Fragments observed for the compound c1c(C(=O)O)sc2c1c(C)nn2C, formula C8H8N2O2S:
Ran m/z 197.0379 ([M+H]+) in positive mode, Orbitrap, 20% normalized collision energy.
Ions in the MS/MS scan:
   ProductMz        Abund        label
--------------------------------------
     112.022        0.026
     136.022        0.049      C7H6NS+
     151.033        0.023     C7H7N2S+
     153.048        0.033     C7H9N2S+
     156.011        0.056
     168.011        0.059
     180.012        0.104    C8H6NO2S+
     197.038        1.000   C8H9N2O2S+
